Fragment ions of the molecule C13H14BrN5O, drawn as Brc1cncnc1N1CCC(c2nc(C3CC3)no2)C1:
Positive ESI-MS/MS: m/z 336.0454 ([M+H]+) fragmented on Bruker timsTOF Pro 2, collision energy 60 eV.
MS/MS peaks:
80.038	50	C4H4N2+
119.061	85	C7H7N2+
129.929	47
131.945	291
146.072	91	C8H8N3+
156.940	44	C4H2BrN2+
158.956	191	C4H4BrN2+
173.966	36	C4H5BrN3+
185.967	999	C5H5BrN3+
198.988	33	C7H8BrN2+
208.972	29	C8H6BrN2+
225.998	57	C8H9BrN3+
CCS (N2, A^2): 170.2
